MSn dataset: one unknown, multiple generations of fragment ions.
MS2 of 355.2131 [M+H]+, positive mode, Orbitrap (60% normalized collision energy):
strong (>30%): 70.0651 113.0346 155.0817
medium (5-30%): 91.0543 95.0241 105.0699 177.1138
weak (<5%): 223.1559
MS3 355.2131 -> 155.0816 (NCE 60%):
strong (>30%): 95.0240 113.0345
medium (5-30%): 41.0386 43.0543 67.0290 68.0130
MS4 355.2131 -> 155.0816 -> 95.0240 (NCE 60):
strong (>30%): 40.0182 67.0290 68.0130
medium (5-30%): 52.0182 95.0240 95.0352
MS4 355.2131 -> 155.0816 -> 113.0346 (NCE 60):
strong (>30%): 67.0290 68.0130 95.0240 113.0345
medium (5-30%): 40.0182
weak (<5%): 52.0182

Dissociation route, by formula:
C20H27N4O2+ -(C13H16N2)-> C7H11N2O2+ -(C3H8O)-> C4H3N2O+
C20H27N4O2+ -(C13H16N2)-> C7H11N2O2+ -(C3H6)-> C4H5N2O2+
1. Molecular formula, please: C20H26N4O2
2. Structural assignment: CC(C)n1cnc(C(=O)NC2CCN(C(=O)CCc3ccccc3)C2)c1
3. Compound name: N-[1-(3-phenylpropanoyl)pyrrolidin-3-yl]-1-(propan-2-yl)-1H-imidazole-4-carboxamide
